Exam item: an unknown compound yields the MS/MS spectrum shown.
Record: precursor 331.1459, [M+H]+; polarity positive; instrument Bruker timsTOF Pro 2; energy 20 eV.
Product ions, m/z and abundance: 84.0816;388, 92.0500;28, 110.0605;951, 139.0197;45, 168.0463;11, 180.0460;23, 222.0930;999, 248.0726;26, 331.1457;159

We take [M+H]+, so the intact neutral weighs 331.1459 - 1.0073 = 330.1386 Da.
Elemental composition C18H19FN2O3 (+2.0 ppm, RDBE 10), picked from 58 formulas within 10 ppm.
Product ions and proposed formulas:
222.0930 C12H13FNO2+, loss of C6H7NO
139.0197 C7H4FO2+, loss of C11H16N2O
110.0605 C6H8NO+, loss of C12H12FNO2
84.0816 C5H10N+, loss of C13H10FNO3; tetrahydropyridinium (piperidine type)
The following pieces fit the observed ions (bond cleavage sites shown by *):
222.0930 *C1CCN(C(=O)c2c(O)cccc2F)CC1
139.0197 *C(=O)c1c(O)cccc1F
110.0605 *Oc1cccc(C)n1
84.0816 *C1CCN(*)CC1
The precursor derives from 3-fluoro-2-{4-[(6-methylpyridin-2-yl)oxy]piperidine-1-carbonyl}phenol (C18H19FN2O3), SMILES Cc1cccc(OC2CCN(C(=O)c3c(O)cccc3F)CC2)n1.
